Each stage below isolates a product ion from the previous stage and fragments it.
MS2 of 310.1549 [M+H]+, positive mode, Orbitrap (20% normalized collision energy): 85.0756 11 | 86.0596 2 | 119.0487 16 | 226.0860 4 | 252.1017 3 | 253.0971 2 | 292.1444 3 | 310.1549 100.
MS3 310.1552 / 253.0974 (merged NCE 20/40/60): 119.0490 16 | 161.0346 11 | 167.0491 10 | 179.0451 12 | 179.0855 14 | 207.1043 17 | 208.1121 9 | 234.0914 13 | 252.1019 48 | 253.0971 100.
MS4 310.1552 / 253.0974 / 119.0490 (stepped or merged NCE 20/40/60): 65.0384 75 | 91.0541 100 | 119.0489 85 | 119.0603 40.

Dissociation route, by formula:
C18H20N3O2+, minus C3H7N gives C15H13N2O2+
{"formula": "C18H19N3O2", "smiles": "Cc1ccc(-c2cc(N3CCN(C)CC3)c(C#N)c(=O)o2)cc1"}
